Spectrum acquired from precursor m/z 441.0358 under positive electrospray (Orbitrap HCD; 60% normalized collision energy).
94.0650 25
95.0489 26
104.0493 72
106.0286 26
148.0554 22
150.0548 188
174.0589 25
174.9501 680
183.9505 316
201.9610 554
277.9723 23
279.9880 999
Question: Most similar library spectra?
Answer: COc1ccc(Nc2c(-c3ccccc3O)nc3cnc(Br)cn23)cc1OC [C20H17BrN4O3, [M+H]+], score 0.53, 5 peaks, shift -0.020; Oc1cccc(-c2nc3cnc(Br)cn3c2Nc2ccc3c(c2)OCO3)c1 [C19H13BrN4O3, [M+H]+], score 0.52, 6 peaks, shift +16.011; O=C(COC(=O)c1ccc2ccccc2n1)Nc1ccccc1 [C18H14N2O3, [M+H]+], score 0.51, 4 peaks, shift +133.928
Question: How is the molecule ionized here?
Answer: [M+H]+
Question: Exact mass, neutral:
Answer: 440.0284
Question: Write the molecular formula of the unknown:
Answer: C20H14BrFN4O2
Question: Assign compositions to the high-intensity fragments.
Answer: 150.0548 C8H8NO2+, 104.0493 C7H6N+
Question: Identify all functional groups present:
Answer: aniline nitrogen, benzene ring, imidazole, aryl fluoride, aryl bromide
Question: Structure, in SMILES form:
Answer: Fc1ccc(-c2nc3cnc(Br)cn3c2Nc2ccc3c(c2)OCCO3)cc1
